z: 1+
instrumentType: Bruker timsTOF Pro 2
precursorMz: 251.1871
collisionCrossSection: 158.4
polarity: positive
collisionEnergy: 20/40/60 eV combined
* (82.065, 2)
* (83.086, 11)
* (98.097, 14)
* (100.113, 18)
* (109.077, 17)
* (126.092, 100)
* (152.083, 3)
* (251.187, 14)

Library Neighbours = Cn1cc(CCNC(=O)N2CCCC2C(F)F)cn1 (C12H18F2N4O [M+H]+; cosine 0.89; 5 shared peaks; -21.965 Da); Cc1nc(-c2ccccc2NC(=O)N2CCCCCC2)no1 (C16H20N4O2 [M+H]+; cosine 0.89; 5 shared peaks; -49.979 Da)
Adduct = [M+H]+
Candidate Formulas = C13H22N4O (+1.8 ppm), C10H23FN4O2 (-2.7 ppm), C12H27ClN2O (-5.5 ppm), C12H26O5 (+7.2 ppm); 5 CHNOPSFCl formulas within 10 ppm
Formula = C13H22N4O
Fragments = 152.083 C7H10N3O+, 126.092 C7H12NO+, 109.077 C6H9N2+, 100.113 C6H14N+, 98.097 C6H12N+, 83.086 C6H11+
Smiles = Cn1cc(CCNC(=O)N2CCCCCC2)cn1
Name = N-[2-(1-methyl-1H-pyrazol-4-yl)ethyl]azepane-1-carboxamide
